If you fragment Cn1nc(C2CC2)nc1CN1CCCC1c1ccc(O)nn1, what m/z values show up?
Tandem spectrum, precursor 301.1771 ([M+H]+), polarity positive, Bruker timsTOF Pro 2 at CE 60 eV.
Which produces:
77.038 <8>; 82.065 <14> <C5H8N+>; 94.065 <18>; 97.040 <14> <C4H5N2O+>; 104.050 <11> <C7H6N+>; 109.040 <7> <C5H5N2O+>; 121.076 <9> <C7H9N2+>; 123.055 <10> <C6H7N2O+>; 134.048 <80>; 147.056 <100> <C8H7N2O+>; 149.071 <97> <C8H9N2O+>
